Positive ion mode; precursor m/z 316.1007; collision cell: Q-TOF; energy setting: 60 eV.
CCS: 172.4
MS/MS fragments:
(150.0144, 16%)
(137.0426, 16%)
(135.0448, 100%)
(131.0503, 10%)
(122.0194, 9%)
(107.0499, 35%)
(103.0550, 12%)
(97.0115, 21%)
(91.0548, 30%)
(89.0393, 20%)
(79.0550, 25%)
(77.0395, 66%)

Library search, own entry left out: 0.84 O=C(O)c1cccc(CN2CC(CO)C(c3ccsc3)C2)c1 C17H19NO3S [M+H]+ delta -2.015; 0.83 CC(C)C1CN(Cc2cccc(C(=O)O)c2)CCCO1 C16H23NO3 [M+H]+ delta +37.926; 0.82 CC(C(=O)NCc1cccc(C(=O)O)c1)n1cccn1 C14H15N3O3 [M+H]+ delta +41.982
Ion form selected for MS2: [M+H]+
Assigned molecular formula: C17H17NO3S
Which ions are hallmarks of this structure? 91.0548 = benzyl/tropylium, 77.0395 = phenyl
What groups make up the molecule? carboxylic acid, amide, benzene ring, thiophene
Q: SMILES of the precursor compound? Cc1ccsc1C1CC1C(=O)NCc1cccc(C(=O)O)c1
